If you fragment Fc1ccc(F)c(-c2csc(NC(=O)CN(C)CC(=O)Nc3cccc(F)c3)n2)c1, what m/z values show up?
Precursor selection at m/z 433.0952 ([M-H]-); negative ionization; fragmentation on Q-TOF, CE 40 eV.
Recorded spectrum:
71.991 (4), 110.041 (7, C6H5FN-), 150.036 (7, C8H5FNO-), 165.083 (4, C9H10FN2-), 190.000 (3), 191.008 (100, C9H4FN2S-), 193.078 (18, C10H10FN2O-), 210.007 (3, C9H4F2N2S-), 211.015 (82, C9H5F2N2S-)
Collision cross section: 195.4
